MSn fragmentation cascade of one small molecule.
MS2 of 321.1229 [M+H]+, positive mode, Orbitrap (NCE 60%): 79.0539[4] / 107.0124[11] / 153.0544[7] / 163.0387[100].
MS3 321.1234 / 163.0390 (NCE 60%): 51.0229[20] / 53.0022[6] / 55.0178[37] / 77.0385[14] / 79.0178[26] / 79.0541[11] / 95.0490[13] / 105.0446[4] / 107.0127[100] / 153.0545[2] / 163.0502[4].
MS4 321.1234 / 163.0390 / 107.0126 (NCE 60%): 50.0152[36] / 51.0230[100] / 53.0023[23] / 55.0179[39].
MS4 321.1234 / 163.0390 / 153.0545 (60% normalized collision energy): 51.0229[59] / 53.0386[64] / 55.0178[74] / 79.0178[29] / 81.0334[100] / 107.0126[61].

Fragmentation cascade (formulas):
C19H17N2O3+, minus C10H10N2 gives C9H7O3+, minus C3H4O gives C6H3O2+
1. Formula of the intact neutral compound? C19H16N2O3
2. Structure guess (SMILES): Cc1ccc2cccc(NC(=O)c3ccc4c(c3)OCCO4)c2n1
3. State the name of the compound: N-(2-methylquinolin-8-yl)-2,3-dihydro-1,4-benzodioxine-6-carboxamide
